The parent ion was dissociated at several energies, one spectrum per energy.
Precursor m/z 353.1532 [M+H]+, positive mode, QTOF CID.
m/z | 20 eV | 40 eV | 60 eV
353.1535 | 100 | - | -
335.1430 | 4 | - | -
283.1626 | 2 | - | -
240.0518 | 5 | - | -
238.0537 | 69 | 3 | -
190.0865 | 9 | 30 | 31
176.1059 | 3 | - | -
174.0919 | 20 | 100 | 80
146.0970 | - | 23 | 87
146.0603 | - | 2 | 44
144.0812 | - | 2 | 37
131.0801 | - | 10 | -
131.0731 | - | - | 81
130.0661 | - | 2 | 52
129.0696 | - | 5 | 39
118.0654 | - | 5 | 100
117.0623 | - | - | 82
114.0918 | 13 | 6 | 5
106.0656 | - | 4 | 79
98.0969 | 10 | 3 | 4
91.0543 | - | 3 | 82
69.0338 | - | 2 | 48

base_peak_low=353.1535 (C17H25N2O4S+); base_peak_high=118.0654 (C8H8N+)
Question: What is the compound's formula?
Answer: C17H24N2O4S
Question: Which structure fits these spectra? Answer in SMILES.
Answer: Cc1cc(N2CCCC2=O)ccc1S(=O)(=O)N1CC(C)C(CO)C1
